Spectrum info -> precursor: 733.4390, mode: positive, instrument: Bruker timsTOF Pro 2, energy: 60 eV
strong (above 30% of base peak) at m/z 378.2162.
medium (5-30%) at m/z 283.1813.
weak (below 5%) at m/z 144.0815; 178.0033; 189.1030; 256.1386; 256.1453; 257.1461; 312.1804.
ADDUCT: [2M+Na]+
FORMULA: C21H29N3O2
GROUPS: amide; aniline nitrogen; benzene ring; piperazine
SMILES: CC(=O)N1CCN(c2ccccc2CNC(=O)C2CC23CCCC3)CC1
